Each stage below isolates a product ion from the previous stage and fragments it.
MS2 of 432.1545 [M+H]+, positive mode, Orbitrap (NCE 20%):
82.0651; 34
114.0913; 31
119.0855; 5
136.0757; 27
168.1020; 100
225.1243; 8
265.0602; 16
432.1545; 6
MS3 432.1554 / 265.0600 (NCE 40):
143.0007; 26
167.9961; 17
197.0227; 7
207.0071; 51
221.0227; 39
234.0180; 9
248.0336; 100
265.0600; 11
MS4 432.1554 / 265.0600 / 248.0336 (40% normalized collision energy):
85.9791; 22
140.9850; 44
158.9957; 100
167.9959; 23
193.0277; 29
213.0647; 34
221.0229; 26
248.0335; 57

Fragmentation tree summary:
C19H23ClN7O3+, minus C9H13NO2 gives C10H10ClN6O+, minus H3N gives C10H7ClN5O+
{"formula": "C19H22ClN7O3", "smiles": "c1(OCC2CN(C(=O)C=C)CC2OC)nc(Nc2cnn(C)c2)nc2[nH]cc(Cl)c12"}
